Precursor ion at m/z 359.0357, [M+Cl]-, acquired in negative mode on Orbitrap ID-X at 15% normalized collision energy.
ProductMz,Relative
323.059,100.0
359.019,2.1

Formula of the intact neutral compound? C18H13ClN2O2
Best-matching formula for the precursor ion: C18H13Cl2N2O2-
Assigned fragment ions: 323.059 C18H12ClN2O2-
Structural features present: amide, benzene ring, pyridine, aryl chloride
Canonical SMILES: c1(C(=O)Nc2ccc(Oc3ccccc3)cc2)ccnc(Cl)c1
